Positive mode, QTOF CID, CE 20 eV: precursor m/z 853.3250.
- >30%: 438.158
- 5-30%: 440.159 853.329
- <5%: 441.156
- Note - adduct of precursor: [2M+Na]+
- Exact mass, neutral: 415.1678
- Based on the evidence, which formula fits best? C20H25N5O3S
- State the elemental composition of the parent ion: C40H50N10NaO6S2+
